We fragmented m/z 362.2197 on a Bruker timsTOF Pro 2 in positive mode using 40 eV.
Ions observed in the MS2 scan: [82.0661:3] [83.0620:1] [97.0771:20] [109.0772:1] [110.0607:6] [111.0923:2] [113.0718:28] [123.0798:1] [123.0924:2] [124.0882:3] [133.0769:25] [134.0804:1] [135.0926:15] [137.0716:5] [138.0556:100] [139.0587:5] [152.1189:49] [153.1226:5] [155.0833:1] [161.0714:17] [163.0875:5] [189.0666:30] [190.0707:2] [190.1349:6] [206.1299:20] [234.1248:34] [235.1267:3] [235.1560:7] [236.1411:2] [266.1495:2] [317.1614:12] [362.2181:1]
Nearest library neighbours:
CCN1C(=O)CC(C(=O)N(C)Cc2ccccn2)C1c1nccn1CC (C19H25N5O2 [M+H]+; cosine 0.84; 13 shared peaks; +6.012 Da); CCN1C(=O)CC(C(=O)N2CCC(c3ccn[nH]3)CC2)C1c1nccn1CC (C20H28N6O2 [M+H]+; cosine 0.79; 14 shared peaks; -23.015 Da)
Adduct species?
[M+H]+
Formula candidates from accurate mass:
C18H27N5O3 (+2.9 ppm), C15H31ClF3N3O (+4.6 ppm), C13H28ClN9O (+5.2 ppm); 25 CHNOPSFCl formulas within 10 ppm
Composition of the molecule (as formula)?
C18H27N5O3
Best-matching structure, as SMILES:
CCN1C(=O)CC(C(=O)N2CCN(C(C)=O)CC2)C1c1nccn1CC
